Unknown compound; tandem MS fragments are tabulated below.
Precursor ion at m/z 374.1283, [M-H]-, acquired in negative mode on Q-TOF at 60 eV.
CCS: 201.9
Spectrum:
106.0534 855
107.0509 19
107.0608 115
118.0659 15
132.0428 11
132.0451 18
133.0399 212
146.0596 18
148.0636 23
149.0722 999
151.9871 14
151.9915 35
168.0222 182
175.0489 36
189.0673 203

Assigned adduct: [M-H]-. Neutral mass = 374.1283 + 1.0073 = 375.1356 Da.
Entry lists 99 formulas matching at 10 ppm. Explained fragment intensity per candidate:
C14H19F2N5O5 +0.4 ppm, 100%
C19H22ClN3O3 +1.6 ppm, 99%
C17H21N5O3S -2.5 ppm, 100%
C17H18FN5O4 +3.4 ppm, 100%
Both C19H22ClN3O3 and C14H19F2N5O5 annotate the same product ions, yet the formula is C19H22ClN3O3 (+1.6 ppm, RDBE 10).
Going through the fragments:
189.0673 C10H9N2O2-, loss of C9H12ClNO
168.0222 C8H7ClNO-, loss of C11H14N2O2
149.0722 C8H9N2O-, loss of C11H12ClNO2
133.0399 C7H5N2O-, loss of C12H16ClNO2
106.0534 C6H6N2-, loss of C13H15ClNO3
Substructures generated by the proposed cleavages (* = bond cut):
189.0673 *CC(=O)Nc1ccc(NC(C)=O)cc1
149.0722 *Nc1ccc(NC(C)=O)cc1
106.0534 *Nc1ccc(N*)cc1
The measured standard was 2-{[(3-chloro-4-methoxyphenyl)methyl](methyl)amino}-N-(4-acetamidophenyl)acetamide (C19H22ClN3O3), SMILES COc1ccc(CN(C)CC(=O)Nc2ccc(NC(C)=O)cc2)cc1Cl.
